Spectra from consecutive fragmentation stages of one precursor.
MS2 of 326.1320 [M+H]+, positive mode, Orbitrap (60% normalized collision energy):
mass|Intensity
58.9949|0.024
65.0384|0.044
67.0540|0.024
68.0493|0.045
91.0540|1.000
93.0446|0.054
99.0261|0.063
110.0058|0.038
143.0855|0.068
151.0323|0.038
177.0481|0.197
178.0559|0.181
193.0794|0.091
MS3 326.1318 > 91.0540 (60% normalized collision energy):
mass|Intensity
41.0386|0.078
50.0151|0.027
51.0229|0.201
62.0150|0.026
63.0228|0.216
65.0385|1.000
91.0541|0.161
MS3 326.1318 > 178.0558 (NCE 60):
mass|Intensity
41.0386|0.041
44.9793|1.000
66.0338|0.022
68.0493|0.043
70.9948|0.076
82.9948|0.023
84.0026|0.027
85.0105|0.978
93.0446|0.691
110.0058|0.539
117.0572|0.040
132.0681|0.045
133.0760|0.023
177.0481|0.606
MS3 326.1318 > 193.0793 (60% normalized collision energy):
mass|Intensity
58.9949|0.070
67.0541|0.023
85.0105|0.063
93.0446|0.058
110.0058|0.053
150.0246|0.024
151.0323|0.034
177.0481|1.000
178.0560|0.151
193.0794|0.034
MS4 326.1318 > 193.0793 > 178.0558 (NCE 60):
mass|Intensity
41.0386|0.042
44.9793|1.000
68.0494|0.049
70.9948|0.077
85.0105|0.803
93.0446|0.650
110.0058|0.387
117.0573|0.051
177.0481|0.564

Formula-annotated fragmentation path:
C18H20N3OS+ -(C11H13N3OS)-> C7H7+
C18H20N3OS+ -(C9H10NO)-> C9H10N2S+
C18H20N3OS+ -(C8H7NO)-> C10H13N2S+ -(CH3)-> C9H10N2S+
Question: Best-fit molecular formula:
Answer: C18H19N3OS
Question: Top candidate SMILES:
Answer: CC(C)c1nc(-n2cccc2)sc1C(=O)NCc1ccccc1
Question: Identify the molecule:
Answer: N-BENZYL-4-(PROPAN-2-YL)-2-(1H-PYRROL-1-YL)-1,3-THIAZOLE-5-CARBOXAMIDE
